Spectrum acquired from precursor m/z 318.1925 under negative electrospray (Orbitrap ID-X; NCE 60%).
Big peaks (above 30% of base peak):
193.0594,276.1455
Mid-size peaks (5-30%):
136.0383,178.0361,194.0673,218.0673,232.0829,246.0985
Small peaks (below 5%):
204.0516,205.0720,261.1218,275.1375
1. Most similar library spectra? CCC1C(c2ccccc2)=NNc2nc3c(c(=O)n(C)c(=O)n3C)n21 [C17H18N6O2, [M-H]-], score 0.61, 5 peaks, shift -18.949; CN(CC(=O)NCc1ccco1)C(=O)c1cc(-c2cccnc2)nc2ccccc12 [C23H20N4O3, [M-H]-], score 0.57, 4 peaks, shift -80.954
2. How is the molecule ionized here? [M-H]-
3. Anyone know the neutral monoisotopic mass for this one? 319.2008
4. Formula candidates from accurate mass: C11H26ClN9 (-0.6 ppm), C11H25F4N5O (+0.8 ppm), C15H29NO6 (+0.9 ppm), C16H33NOS2 (-1.8 ppm), C16H25N5O2 (-3.3 ppm); 6 CHNOPSFCl formulas within 5 ppm
5. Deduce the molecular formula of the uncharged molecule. C16H25N5O2
6. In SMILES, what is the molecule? CC(C)n1c(NC2CCCCC2)nc2c1c(=O)n(C)c(=O)n2C
